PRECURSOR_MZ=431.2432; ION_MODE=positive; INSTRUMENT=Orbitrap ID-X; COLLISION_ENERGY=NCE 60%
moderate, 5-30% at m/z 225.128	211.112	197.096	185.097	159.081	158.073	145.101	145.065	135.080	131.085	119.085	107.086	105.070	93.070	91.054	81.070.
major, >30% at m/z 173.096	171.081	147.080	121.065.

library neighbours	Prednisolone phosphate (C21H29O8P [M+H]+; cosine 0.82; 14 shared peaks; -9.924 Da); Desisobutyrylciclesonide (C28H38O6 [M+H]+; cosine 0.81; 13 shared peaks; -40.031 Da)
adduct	[M+H]+
candidate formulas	C25H34O6 (+0.9 ppm), C13H35ClN10O2S (+1.3 ppm), C21H38F4S2 (+1.9 ppm), C18H32ClFN8O (-2.9 ppm), C21H33F3N4S (-4.4 ppm); 53 CHNOPSFCl formulas within 5 ppm
formula	C25H34O6
fragments	211.112 C15H15O+, 173.096 C12H13O+, 171.081 C12H11O+, 159.081 C11H11O+, 158.073 C11H10O+, 147.080 C10H11O+, 121.065 C8H9O+, 119.085 C9H11+
class	Lipids and lipid-like molecules > Steroids and steroid derivatives > Hydroxysteroids
name	budesonide
smiles	CCCC1OC2CC3C4CCC5=CC(=O)C=CC5(C)C4C(O)CC3(C)C2(C(=O)CO)O1
